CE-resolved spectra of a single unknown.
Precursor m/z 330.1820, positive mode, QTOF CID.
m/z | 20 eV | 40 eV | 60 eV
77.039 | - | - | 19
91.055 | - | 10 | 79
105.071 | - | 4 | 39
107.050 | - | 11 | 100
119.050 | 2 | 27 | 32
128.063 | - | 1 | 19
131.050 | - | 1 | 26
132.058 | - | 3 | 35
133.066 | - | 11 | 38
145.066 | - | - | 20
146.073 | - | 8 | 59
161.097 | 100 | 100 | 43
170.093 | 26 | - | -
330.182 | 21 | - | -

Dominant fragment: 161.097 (C11H13O+) at low energy, 107.050 (C7H7O+) at high energy.
{"adduct": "[M+H]+", "fragments": "170.093 C7H12N3O2+; 161.097 C11H13O+; 146.073 C8H8N3+; 145.066 C10H9O+; 133.066 C9H9O+; 132.058 C7H6N3+; 131.050 C9H7O+; 128.063 C10H8+", "formula": "C18H23N3O3", "smiles": "CC1(C)CC(NC(=O)c2conc2C(C)(C)N)c2ccccc2O1", "name": "3-(2-aminopropan-2-yl)-N-(2,2-dimethyl-3,4-dihydro-2H-1-benzopyran-4-yl)-1,2-oxazole-4-carboxamide"}
